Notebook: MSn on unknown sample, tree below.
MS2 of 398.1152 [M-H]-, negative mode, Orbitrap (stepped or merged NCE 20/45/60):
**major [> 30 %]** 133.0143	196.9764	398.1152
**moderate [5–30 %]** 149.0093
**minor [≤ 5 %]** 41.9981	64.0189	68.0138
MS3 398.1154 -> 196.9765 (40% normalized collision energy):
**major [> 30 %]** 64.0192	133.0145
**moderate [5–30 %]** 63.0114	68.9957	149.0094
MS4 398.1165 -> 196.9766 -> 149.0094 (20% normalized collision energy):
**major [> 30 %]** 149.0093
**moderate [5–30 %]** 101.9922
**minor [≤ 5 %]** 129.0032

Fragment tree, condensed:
C18H19F3N3O2S- -(C13H17N2)-> C5H2F3NO2S- -(OS)-> C5H2F3NO-
{"formula": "C18H20F3N3O2S", "smiles": "Cc1ccc2c(c1)C1CN(C)CCC1N2S(=O)(=O)c1c[nH]c(C(F)(F)F)c1"}
